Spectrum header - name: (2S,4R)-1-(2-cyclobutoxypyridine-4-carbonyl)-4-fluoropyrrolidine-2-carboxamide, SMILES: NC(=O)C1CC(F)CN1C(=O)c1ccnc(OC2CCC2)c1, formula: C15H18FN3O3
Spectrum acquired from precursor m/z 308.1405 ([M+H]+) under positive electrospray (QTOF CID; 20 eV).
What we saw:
209.073 999 C10H10FN2O2+
254.095 705 C11H13FN3O3+
237.068 621 C11H10FN2O3+
308.142 445 C15H19FN3O3+
122.024 100
176.072 27
263.120 21 C14H16FN2O2+
CCS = 173.2
